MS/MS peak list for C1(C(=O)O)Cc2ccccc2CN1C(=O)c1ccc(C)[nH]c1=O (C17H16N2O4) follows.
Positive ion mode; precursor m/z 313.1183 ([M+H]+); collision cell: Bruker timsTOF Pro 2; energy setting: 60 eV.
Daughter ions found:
strong (>30%): 136.0403 [C7H6NO2+] 130.0658 [C9H8N+] 80.0500 [C5H6N+] 108.0447 [C6H6NO+]
medium (5-30%): 132.0806 [C9H10N+] 115.0540 [C9H7+] 103.0542 [C8H7+] 105.0700 [C8H9+] 77.0378 [C6H5+]
weak (<5%): 126.0547 133.0892 [C9H11N+] 92.0490 [C6H6N+]
Collision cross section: 170.8
